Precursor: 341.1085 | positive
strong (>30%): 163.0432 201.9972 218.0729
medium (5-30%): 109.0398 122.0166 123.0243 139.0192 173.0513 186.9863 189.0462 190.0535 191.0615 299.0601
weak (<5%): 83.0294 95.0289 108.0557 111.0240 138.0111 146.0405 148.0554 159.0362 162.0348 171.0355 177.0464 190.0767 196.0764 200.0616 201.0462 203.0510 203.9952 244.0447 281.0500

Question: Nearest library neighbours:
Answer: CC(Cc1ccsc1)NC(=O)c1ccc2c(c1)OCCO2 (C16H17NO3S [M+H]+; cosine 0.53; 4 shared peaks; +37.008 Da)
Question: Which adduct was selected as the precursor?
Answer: [M+H]+
Question: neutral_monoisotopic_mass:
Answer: 340.1005
Question: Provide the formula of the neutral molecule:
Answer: C14H17FN4O3S
Question: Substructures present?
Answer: amide, sulfonamide, benzene ring, pyrazole, aryl fluoride
Question: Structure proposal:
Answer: CC(C)NS(=O)(=O)c1ccc(F)c(C(=O)Nc2cnn(C)c2)c1
Question: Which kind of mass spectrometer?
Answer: Bruker timsTOF Pro 2
Question: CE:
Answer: 40 eV
Question: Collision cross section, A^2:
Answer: 189.8
